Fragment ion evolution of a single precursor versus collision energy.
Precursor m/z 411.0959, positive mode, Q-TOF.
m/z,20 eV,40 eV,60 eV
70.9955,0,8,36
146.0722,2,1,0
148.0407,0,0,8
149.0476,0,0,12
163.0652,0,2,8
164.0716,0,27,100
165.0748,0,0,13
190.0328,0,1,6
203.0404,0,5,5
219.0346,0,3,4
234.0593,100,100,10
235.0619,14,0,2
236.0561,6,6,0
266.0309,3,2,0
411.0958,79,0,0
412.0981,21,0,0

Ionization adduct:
[M+H]+
Key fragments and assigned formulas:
234.0593 C12H12NO2S+
MolecularFormula:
C20H18N4O2S2
Annotation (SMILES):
COc1ccc(-c2nc(CSc3ncn(-c4ccccc4)n3)cs2)cc1OC
